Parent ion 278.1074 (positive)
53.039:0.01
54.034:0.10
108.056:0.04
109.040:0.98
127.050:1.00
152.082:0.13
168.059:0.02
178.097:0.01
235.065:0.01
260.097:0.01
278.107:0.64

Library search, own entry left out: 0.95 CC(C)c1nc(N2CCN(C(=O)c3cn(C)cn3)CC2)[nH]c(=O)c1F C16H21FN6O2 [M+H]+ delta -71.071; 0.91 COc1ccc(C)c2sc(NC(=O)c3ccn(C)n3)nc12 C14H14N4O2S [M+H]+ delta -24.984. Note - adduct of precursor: [M+H]+. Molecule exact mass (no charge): 277.0997. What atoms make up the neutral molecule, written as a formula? C12H15N5OS. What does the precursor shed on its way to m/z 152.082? C5H6N2S. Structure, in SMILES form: Cn1ccc(C(=O)N2CCN(c3nccs3)CC2)n1. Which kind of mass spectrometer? Orbitrap ID-X. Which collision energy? merged NCE 20/30/60.
